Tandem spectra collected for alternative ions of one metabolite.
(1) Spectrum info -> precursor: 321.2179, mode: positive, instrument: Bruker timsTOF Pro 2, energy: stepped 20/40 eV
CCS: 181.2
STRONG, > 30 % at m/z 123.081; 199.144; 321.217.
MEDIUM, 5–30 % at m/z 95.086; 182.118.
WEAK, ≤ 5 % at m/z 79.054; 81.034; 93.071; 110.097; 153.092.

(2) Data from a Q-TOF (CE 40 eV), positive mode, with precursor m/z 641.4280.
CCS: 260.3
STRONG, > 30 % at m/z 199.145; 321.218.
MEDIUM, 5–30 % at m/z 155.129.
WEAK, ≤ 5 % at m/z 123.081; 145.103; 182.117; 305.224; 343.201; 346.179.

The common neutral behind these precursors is 320.2106 from 321.2179 as [M+H]+, 320.2104 from 641.4280 as [2M+H]+.
Molecular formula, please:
C18H28N2O3
Exercise: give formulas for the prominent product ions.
from the [2M+H]+ precursor, 321.218 C18H29N2O3+, 199.145 C10H19N2O2+, 123.081 C8H11O+
Q: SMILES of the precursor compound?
NC(=O)C1CCOC1C1CCN(C(=O)C=C2CCCCC2)CC1
Can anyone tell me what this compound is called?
(2R,3S)-2-[1-(2-cyclohexylideneacetyl)piperidin-4-yl]oxolane-3-carboxamide
